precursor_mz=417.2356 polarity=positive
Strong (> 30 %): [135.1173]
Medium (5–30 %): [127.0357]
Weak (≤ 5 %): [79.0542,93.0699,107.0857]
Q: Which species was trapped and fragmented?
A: [M+H]+
Q: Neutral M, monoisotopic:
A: 416.2275
Q: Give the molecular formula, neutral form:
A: C24H30F2N2O2
Q: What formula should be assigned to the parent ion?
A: C24H31F2N2O2+
Q: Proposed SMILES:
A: O=C(CCNC(=O)C12CC3CC(CC(C3)C1)C2)N(Cc1c(F)cccc1F)C1CC1
Q: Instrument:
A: Bruker timsTOF Pro 2
Q: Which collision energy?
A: 60 eV
Q: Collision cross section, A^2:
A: 203.2
